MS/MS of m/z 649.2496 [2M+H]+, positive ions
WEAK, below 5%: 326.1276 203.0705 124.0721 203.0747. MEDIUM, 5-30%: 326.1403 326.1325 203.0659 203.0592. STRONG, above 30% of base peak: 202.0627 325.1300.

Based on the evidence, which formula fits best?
C17H16N4O3
Annotate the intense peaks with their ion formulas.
325.1300 C17H17N4O3+; 202.0627 C10H8N3O2+
Resolved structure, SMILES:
c1(OC)cccc(NC(=O)CNC(=O)c2ccc3[nH]ncc3c2)c1
Record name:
2-[(1H-indazol-5-yl)formamido]-N-(3-methoxyphenyl)acetamide
MS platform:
Bruker timsTOF Pro 2
Which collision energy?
20 eV
